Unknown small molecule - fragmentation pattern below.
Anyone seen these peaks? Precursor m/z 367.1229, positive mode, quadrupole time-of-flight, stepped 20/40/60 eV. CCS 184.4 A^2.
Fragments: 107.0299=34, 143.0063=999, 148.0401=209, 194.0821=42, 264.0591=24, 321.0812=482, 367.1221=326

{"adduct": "[M+H]+", "neutral_mass": "366.1146", "precursor_ion": "C18H21ClFN2O3+", "fragments": "321.0812 C16H15ClFN2O2+; 194.0821 C10H12NO3+; 143.0063 C7H5ClF+; 107.0299 C7H4F+", "neutral_losses": "C2H6O (ethanol) to 321.0812", "formula": "C18H20ClFN2O3", "rdbe": "9", "groups": "ester; amide; benzene ring; aryl fluoride; aryl chloride", "smiles": "CCOC(=O)c1[nH]c(C)c(C(=O)N(C)Cc2c(F)cccc2Cl)c1C"}
